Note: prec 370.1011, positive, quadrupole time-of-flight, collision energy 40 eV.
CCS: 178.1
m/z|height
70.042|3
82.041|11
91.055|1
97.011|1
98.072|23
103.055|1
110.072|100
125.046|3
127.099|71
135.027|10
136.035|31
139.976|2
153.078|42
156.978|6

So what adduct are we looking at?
[M+H]+
Which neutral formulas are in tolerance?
C14H19N5O3S2 (+2.4 ppm), C24H16ClNO (+4.8 ppm), C11H15N9O4S (-8.0 ppm); 126 CHNOPSFCl formulas within 10 ppm
Assigned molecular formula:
C14H19N5O3S2
Predicted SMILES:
CCn1ncnc1CNC(=O)NC1CC(C)S(=O)(=O)c2sccc21
